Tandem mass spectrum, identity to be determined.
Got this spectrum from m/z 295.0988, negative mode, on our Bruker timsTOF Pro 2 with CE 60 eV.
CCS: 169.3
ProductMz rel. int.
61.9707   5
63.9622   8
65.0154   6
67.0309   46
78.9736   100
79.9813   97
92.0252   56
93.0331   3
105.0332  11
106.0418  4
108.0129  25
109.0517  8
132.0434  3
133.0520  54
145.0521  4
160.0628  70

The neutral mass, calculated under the [M-H]- assumption, is 295.0988 + 1.0073 = 296.1061 Da.
Elemental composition C11H16N6O2S (+1.8 ppm, RDBE 7), picked from 39 formulas within 10 ppm.
Fragment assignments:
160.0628 C7H6N5-, loss of C4H9NO2S
133.0520 C6H5N4-, loss of C5H10N2O2S
108.0129 C2H6NO2S-, loss of C9H9N5
92.0252 C4H2N3-, loss of C7H13N3O2S
79.9813 H2NO2S-, loss of C11H13N5
78.9736 HNO2S-, loss of C11H14N5
67.0309 C3H3N2-, loss of C8H12N4O2S
Give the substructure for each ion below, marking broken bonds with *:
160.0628 *Nc1cncc(-n2cccn2)n1
133.0520 *NCCNc1cncc(*)n1
108.0129 *NS(=O)(=O)CC
92.0252 *Nc1cncc(*)n1
Structure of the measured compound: N-(2-{[6-(1H-pyrazol-1-yl)pyrazin-2-yl]amino}ethyl)ethane-1-sulfonamide, C11H16N6O2S, CCS(=O)(=O)NCCNc1cncc(-n2cccn2)n1.
